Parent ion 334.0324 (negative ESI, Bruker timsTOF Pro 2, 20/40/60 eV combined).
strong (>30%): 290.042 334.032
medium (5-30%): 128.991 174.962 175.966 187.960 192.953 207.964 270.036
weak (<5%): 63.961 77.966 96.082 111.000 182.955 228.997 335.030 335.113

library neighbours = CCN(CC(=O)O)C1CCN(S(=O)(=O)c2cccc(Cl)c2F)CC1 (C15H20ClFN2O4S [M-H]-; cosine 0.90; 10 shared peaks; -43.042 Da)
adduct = [M-H]-
formula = C13H15ClFNO4S
precursor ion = C13H14ClFNO4S-
fragments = 290.042 C12H14ClFNO2S-, 270.036 C12H13ClNO2S-, 207.964 C6H4ClFNO2S-, 192.953 C6H3ClFO2S-, 174.962 C6H4ClO2S-, 128.991 C6H3ClF-, 96.082 C6H10N-
groups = carboxylic acid; sulfonamide; benzene ring; piperidine; aryl fluoride; aryl chloride
smiles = CC1CC(C(=O)O)CCN1S(=O)(=O)c1cccc(Cl)c1F
